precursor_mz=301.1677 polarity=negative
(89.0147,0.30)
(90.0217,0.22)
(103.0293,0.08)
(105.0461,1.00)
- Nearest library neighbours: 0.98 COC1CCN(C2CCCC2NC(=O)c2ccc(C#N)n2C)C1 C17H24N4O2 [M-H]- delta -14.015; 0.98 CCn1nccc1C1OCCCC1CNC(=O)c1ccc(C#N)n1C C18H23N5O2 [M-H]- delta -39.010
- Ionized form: [M-H]-
- If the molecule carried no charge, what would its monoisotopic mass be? 302.1743
- Formula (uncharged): C16H22N4O2
- Identify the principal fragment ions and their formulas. 105.0461 C6H5N2-; 103.0293 C6H3N2-; 90.0217 C5H2N2-; 89.0147 C5HN2-
- SMILES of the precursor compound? Cn1c(C#N)ccc1C(=O)NC1CCCC1N1CCC(O)C1
- Which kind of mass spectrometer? Bruker timsTOF Pro 2
- Collision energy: 40 eV
- Collision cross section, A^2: 173.6
